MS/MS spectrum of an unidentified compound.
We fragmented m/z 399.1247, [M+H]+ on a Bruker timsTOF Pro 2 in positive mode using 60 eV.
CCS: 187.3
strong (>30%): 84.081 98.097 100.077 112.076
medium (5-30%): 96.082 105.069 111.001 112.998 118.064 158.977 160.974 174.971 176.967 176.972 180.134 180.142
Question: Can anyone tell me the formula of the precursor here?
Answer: C19H25Cl2N2O3+
Question: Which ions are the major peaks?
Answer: 112.076 C6H10NO+, 111.001 C6H4Cl+, 100.077 C5H10NO+, 98.097 C6H12N+, 84.081 C5H10N+
Question: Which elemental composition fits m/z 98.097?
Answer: C6H12N+
Question: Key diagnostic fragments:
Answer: 84.081 = tetrahydropyridinium (piperidine type)
Question: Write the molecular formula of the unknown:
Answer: C19H24Cl2N2O3
Question: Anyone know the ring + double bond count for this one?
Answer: 8
Question: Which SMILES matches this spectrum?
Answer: O=C(O)C(c1cccc(Cl)c1Cl)N1CCC(CN2CCCCC2=O)CC1
